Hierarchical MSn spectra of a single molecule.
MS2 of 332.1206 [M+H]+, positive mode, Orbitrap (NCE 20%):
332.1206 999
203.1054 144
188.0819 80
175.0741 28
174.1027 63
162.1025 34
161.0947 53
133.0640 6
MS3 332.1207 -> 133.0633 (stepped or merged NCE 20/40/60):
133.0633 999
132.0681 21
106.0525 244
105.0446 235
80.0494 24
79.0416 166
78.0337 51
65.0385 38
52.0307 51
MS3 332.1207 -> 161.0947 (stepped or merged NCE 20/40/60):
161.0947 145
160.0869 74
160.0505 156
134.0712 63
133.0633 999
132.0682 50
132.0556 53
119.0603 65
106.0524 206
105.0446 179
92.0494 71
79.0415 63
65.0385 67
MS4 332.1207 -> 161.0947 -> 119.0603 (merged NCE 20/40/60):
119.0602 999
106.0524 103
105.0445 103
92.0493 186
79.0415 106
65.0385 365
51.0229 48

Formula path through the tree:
C17H16F2N3O2+ -(C10H9F2O2)-> C7H7N3+
C17H16F2N3O2+ -(C8H5F2O2)-> C9H11N3+ -(C2H4N)-> C7H7N2+
{"formula": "C17H15F2N3O2", "smiles": "CCn1c(NC(=O)COc2ccc(F)cc2F)nc2ccccc21"}
